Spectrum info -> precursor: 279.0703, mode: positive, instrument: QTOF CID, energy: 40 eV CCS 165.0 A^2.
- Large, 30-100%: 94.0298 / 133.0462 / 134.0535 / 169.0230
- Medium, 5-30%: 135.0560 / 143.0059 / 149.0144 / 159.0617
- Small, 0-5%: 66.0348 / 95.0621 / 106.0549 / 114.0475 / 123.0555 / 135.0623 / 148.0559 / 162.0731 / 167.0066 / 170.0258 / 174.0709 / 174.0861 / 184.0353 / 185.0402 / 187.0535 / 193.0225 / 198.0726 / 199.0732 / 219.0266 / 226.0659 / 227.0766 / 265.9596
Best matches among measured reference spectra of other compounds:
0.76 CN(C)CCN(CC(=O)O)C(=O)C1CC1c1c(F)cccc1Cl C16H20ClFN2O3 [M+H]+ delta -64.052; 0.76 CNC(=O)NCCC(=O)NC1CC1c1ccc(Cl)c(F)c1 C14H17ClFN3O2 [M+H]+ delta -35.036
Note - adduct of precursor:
[M+H]+
Which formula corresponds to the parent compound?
C14H12ClFN2O
Canonical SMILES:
N#CC1(C(=O)NC2CC2c2ccc(Cl)c(F)c2)CC1
Which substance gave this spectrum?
N-[(1R,2S)-2-(4-chloro-3-fluorophenyl)cyclopropyl]-1-cyanocyclopropane-1-carboxamide
